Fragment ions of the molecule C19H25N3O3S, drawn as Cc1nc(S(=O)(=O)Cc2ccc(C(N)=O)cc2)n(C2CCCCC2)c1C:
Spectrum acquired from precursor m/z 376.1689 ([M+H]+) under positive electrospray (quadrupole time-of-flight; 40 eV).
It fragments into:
106.0660 | 47 "C7H8N+" / 109.0766 | 5 "C6H9N2+" / 134.0610 | 100 "C8H8NO+" / 143.0283 | 18 "C5H7N2OS+" / 186.1155 | 6 / 187.1230 | 5 / 213.1027 | 4 / 230.1292 | 43
